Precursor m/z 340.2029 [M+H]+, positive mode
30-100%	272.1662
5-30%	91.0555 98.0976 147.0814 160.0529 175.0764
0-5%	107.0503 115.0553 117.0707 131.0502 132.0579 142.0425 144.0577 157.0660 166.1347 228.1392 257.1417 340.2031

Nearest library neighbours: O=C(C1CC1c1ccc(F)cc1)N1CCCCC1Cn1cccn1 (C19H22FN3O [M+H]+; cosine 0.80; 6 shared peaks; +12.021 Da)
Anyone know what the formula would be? C20H25N3O2
Assign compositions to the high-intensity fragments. 272.1662 C17H22NO2+, 160.0529 C8H6N3O+, 147.0814 C10H11O+
Substructure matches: amide; methoxy; benzene ring; piperidine; pyrazole
Structure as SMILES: COc1ccc(C2CC2C(=O)N2CCCCC2Cn2cccn2)cc1
MS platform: Bruker timsTOF Pro 2
Collision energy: stepped 20/40/60 eV
CCS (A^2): 188.3
